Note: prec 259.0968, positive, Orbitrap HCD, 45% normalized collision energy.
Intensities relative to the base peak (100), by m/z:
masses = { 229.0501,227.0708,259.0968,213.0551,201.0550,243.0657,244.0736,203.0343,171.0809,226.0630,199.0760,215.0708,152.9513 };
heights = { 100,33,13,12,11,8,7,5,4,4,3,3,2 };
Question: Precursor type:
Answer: [M+H]+
Question: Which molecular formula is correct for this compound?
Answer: C15H14O4
Question: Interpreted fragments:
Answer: 244.0736 C14H12O4+, 243.0657 C14H11O4+, 229.0501 C13H9O4+, 227.0708 C14H11O3+, 213.0551 C13H9O3+, 203.0343 C11H7O4+, 201.0550 C12H9O3+, 171.0809 C12H11O+
Question: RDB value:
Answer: 9
Question: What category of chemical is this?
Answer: Phenylpropanoids and polyketides > Coumarins and derivatives > Pyranocoumarins
Question: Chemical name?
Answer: Xanthoxyletin
Question: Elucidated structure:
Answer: COc1c2c(cc3oc(=O)ccc13)OC(C)(C)C=C2
Question: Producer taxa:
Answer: Clausena excavata, Citrus maxima, Pleiospermium alatum and 12 more
